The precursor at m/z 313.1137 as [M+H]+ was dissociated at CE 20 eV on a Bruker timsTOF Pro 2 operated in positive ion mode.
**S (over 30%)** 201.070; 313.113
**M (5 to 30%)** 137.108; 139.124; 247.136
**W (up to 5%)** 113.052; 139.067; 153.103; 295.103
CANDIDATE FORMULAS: C13H17FN4O2S (+2.6 ppm), C18H14F2N2O (-3.2 ppm), C10H16ClF3N6 (-4.1 ppm), C13H12N8O2 (-6.1 ppm); 51 CHNOPSFCl formulas within 10 ppm
FORMULA: C13H17FN4O2S
RDBE: 7
SMILES: c1(CC)c(S(=O)(=O)Nc2ncccc2F)c(CC)nn1C
